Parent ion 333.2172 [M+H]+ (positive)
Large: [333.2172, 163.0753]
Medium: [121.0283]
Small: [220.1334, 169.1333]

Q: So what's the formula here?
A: C19H28N2O3
Q: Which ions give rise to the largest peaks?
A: 220.1334 C13H18NO2+; 163.0753 C10H11O2+; 121.0283 C7H5O2+
Q: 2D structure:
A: CC(C)Oc1ccc(C(=O)N2CCCN(C3CCOC3)CC2)cc1
Q: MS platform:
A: Orbitrap ID-X
Q: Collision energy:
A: NCE 20%
